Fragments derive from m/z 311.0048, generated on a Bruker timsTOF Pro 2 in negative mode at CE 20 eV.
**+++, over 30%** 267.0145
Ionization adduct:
[M-H]-
Mass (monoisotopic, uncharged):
312.0110
Best-fit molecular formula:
C12H13BrN2O3
Structure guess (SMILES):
NC(=O)CN1CCC(C(=O)O)c2cc(Br)ccc21
